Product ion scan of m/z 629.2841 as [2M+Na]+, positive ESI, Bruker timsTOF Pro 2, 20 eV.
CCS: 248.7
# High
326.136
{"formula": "C17H21NO4", "fragments": "326.136 C17H21NNaO4+"}
